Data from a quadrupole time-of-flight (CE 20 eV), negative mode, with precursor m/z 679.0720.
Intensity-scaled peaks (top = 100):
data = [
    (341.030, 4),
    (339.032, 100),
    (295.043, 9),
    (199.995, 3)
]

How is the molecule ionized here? [2M-H]-. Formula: C13H13ClN4O3S. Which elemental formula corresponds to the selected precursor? C26H25Cl2N8O6S2-.
